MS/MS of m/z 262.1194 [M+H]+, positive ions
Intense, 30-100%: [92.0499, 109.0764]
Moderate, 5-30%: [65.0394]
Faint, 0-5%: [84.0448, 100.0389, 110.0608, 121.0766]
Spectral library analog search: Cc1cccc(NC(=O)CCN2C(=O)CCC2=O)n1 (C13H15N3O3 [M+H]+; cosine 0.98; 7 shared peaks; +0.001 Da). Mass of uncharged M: 261.1113. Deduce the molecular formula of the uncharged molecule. C13H15N3O3. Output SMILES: C1CC(=O)N(CCC(=O)Nc2cc(C)ccn2)C1=O. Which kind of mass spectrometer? Bruker timsTOF Pro 2. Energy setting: 60 eV.
